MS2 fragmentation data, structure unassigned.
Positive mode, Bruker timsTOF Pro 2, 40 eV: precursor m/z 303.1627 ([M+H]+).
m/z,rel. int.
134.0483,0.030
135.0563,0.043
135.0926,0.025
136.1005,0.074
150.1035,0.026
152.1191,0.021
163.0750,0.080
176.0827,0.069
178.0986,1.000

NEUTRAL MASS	302.1543
PRECURSOR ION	C16H20FN4O+
FORMULA	C16H19FN4O
GROUPS	aniline nitrogen, urea, benzene ring, pyridine, aryl fluoride
SMILES	CN(C)c1cc(CNC(=O)NCc2ccccc2F)ccn1
